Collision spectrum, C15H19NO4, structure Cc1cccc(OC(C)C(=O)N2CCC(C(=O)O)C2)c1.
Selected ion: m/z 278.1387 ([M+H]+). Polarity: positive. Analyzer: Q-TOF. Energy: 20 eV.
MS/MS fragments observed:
- 98.0612 / 9 = C5H8NO+
- 107.0862 / 4 = C8H11+
- 114.0559 / 6 = C5H8NO2+
- 115.0636 / 7 = C5H9NO2+
- 116.0713 / 49 = C5H10NO2+
- 126.0919 / 6 = C7H12NO+
- 135.0812 / 100 = C9H11O+
- 142.0873 / 35 = C7H12NO2+
- 152.0711 / 6 = C8H10NO2+
- 170.0817 / 32 = C8H12NO3+
- 171.0894 / 47 = C8H13NO3+
- 278.1392 / 71 = C15H20NO4+
